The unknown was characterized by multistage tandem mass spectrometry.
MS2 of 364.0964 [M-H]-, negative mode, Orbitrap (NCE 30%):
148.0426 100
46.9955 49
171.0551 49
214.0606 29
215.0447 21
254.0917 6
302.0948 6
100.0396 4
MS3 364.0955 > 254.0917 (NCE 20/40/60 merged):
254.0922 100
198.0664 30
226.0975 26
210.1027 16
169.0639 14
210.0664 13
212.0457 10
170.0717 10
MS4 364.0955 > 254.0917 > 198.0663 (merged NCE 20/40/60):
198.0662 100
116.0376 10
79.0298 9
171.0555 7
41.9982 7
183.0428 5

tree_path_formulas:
C16H18N3O5S- -(C2H6O3S)-> C14H12N3O2- -(C3H4O)-> C11H8N3O-
Question: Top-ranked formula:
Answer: C16H19N3O5S
Question: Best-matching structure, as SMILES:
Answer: CSCCC(NC(=O)C(C)n1c(=O)[nH]c2ccccc2c1=O)C(=O)O
Question: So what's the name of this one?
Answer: EiM07-17664
